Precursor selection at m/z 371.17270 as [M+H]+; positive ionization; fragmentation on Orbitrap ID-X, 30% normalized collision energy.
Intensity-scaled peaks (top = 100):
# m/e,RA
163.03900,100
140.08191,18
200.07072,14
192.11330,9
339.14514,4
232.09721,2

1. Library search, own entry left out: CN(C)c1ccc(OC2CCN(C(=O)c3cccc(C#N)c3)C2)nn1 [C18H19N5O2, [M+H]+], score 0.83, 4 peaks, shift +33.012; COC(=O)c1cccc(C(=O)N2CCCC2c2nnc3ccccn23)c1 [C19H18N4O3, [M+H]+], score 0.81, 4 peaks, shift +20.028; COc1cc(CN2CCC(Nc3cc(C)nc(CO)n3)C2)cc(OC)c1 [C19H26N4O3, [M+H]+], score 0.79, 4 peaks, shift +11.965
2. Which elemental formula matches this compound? C19H22N4O4
3. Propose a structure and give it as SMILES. COC(=O)c1ccccc1C(=O)N1CCC(Oc2ccc(N(C)C)nn2)C1
